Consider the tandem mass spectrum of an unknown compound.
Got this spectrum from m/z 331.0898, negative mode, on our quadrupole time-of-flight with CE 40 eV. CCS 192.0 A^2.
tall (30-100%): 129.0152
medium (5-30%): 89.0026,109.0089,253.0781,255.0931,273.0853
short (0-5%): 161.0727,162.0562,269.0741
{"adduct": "[M-H]-", "formula": "C17H14F2N2O3", "name": "2-(2,5-difluorophenoxy)-N-(2-oxo-1,2,3,4-tetrahydroquinolin-6-yl)acetamide", "smiles": "O=C(COc1cc(F)ccc1F)Nc1ccc2c(c1)CCC(=O)N2"}
